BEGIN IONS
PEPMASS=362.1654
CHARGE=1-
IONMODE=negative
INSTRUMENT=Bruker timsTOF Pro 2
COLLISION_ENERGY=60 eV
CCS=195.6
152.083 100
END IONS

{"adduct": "[M-H]-", "formula": "C17H25N5O2S", "fragments": "152.083 C7H10N3O-", "smiles": "O=C(Nc1nncs1)C1CCN(C(=O)NCC2CC3CCC2C3)CC1"}
